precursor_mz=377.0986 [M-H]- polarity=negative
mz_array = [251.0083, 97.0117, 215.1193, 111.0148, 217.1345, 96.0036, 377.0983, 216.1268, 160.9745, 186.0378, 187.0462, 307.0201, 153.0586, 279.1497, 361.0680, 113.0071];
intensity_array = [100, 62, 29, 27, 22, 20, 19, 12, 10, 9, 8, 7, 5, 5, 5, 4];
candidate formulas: C19H15FN6S (-1.1 ppm), C18H22N2O3S2 (-3.5 ppm), C11H24Cl2N4O6 (-3.7 ppm), C12H19ClF4N4O3 (-6.1 ppm); 149 CHNOPSFCl formulas within 10 ppm
formula: C18H22N2O3S2
fragments: 251.0083 C11H9NO2S2-, 217.1345 C13H17N2O-, 215.1193 C13H15N2O-, 111.0148 C5H5NS-, 97.0117 C5H5S-
rdbe: 9
name: 5-methyl-N-[4-(4-methylpiperidine-1-carbonyl)phenyl]thiophene-2-sulfonamide
smiles: Cc1ccc(S(=O)(=O)Nc2ccc(C(=O)N3CCC(C)CC3)cc2)s1
instrument: Bruker timsTOF Pro 2
collision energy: 60 eV
ccs: 196.8
